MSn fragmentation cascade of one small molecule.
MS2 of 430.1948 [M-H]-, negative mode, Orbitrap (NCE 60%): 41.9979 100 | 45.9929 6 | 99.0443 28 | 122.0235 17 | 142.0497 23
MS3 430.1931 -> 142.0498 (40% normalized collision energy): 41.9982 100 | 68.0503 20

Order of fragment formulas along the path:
C23H26F2N3O3- -(C17H18F2N2)-> C6H8NO3-
formula	C23H27F2N3O3
smiles	CC(C)C(NC(=O)N1CCN(C(c2ccc(F)cc2)c2ccc(F)cc2)CC1)C(=O)O
